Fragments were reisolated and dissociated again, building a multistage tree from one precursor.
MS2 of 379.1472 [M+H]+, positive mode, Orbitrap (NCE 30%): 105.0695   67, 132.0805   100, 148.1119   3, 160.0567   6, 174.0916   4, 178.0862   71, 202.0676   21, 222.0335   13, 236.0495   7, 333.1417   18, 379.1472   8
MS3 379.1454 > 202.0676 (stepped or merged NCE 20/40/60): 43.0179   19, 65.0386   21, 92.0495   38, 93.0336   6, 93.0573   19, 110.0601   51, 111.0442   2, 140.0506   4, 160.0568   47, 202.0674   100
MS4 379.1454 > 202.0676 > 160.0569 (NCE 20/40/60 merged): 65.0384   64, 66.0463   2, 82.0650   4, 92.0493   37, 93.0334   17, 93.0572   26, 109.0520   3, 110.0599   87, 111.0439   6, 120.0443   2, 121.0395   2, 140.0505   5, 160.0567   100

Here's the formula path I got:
C19H21F2N2O4+ -(C10H11NO2)-> C9H10F2NO2+ -(C2H2O)-> C7H8F2NO+
{"formula": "C19H20F2N2O4", "smiles": "O=C(CC(NCCc1ccccc1)C(=O)O)Nc1ccc(OC(F)F)cc1"}
